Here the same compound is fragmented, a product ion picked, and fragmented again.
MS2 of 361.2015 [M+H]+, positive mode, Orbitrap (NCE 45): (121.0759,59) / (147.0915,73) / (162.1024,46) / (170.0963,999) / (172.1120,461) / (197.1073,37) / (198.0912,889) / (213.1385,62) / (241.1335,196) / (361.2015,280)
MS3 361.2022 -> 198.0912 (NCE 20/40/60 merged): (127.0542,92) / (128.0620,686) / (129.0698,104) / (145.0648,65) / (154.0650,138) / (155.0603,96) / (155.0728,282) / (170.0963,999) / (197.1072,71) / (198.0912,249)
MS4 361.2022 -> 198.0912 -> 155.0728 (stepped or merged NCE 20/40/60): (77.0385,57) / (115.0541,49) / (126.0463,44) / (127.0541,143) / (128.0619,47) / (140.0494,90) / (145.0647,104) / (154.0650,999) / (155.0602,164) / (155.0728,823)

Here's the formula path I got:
C22H25N4O+ -(C9H13N3)-> C13H12NO+ -(C2H3O)-> C11H9N+
Question: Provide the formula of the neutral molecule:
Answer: C22H24N4O
Question: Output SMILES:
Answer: Cc1cc(C)c2nc(C)cc(C(=O)N3CCN(c4ccccn4)CC3)c2c1
Question: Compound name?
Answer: 2,6,8-TRIMETHYL-4-[4-(PYRIDIN-2-YL)PIPERAZINE-1-CARBONYL]QUINOLINE
